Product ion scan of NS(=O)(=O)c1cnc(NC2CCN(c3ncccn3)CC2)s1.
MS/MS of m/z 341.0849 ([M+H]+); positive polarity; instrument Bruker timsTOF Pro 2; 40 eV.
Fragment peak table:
Strong (>30%): 108.0559,134.0718,162.1033. Weak (<5%): 79.0292,96.0555,106.0402,120.0556,147.0792,160.0874,179.9902.
